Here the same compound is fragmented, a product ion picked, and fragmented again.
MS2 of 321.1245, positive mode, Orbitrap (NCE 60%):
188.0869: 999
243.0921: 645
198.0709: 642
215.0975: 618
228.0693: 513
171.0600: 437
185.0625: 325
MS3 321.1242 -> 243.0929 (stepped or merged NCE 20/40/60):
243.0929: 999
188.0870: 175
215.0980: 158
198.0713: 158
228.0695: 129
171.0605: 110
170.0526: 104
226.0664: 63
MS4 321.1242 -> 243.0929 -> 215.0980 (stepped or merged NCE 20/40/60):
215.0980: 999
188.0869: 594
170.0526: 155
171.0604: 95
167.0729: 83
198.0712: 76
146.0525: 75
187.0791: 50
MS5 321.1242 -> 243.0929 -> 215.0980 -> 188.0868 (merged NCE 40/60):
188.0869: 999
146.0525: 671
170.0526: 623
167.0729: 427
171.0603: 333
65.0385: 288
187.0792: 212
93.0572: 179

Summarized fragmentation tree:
C16H18FN2O4+ -(C2H6O3)-> C14H12FN2O+ -(CO)-> C13H12FN2+ -(CHN)-> C12H11FN+
Q: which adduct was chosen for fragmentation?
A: [M+H]+
Q: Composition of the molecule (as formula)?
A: C16H17FN2O4
Q: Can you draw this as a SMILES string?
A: c1ccc(C2c3c([nH][nH]c3=O)CC(C)(O)C2C(=O)OC)cc1F
